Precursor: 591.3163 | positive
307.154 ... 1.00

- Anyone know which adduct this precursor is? [2M+Na]+
- Elemental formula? C16H20N4O
- Precursor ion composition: C32H40N8NaO2+
- MS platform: Bruker timsTOF Pro 2
- Collision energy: stepped 20/40/60 eV
- CCS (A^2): 227.2
